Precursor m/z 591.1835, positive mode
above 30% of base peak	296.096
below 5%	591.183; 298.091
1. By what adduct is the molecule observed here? [2M+H]+
2. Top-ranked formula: C14H17NO4S
3. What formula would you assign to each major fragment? 296.096 C14H18NO4S+
4. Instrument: Bruker timsTOF Pro 2
5. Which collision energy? 20 eV
6. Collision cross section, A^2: 223.9
